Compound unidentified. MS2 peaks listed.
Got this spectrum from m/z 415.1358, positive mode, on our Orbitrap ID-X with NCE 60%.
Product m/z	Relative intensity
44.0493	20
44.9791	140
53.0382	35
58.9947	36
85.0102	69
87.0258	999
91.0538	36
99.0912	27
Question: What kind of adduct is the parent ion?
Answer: [M+H]+
Question: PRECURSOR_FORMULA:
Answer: C18H27N2O5S2+
Question: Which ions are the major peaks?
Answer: 91.0538 C7H7+; 87.0258 C4H7S+; 85.0102 C4H5S+; 58.9947 C2H3S+; 53.0382 C4H5+; 44.9791 CHS+
Question: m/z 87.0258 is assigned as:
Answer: C4H7S+
Question: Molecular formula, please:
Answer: C18H26N2O5S2
Question: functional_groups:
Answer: ester; methoxy; tertiary amine; sulfonamide; thioether; benzene ring
Question: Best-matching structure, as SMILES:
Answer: COC(=O)c1ccc(OC)c(S(=O)(=O)N2CCCN(C3CCSC3)CC2)c1
